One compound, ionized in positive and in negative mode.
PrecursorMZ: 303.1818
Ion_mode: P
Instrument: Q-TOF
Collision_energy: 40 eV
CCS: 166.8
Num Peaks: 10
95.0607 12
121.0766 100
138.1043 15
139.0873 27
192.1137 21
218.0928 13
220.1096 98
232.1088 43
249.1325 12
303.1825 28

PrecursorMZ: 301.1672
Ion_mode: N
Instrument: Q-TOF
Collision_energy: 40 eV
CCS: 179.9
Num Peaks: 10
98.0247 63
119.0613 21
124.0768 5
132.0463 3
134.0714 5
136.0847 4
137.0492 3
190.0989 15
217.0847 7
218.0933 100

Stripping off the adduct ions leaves 302.1745 from 303.1818 as [M+H]+; 302.1745 from 301.1672 as [M-H]-.
Formula	C16H22N4O2
Fragments	from the [M+H]+ precursor, 232.1088 C12H14N3O2+; 220.1096 C11H14N3O2+; 192.1137 C10H14N3O+; 139.0873 C7H11N2O+; 121.0766 C7H9N2+
Smiles	O=C(NC1CCc2nccn2C1)C1CC(=O)N(CC2CC2)C1
